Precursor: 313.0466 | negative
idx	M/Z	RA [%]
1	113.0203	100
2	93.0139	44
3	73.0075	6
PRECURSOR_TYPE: [M-H]-. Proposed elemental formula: C13H12F2N2O3S. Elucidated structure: COc1ccc(NS(=O)(=O)c2cccc(F)c2F)c(C)n1. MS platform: Bruker timsTOF Pro 2. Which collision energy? 60 eV. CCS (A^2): 174.1.
